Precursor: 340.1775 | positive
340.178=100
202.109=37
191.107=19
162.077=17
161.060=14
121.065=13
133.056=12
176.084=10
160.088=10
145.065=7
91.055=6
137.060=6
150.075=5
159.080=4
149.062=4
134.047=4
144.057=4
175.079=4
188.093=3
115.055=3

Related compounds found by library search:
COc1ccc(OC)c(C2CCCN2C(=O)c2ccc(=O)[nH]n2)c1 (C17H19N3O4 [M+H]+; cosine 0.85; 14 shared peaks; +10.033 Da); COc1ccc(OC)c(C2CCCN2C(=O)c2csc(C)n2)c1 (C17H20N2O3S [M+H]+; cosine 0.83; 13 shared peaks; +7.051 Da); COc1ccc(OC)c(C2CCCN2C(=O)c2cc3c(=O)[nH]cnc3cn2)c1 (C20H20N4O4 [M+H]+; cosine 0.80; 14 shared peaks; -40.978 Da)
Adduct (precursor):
[M+H]+
What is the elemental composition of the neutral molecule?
C18H21N5O2
Name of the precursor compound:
2-(2,5-dimethoxyphenyl)-1-{1-methyl-1H-pyrazolo[3,4-d]pyrimidin-4-yl}pyrrolidine
Enter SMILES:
COc1ccc(OC)c(C2CCCN2c2ncnc3c2cnn3C)c1
Instrument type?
Bruker timsTOF Pro 2
Which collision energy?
stepped 20/40/60 eV
CCS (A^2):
178.7
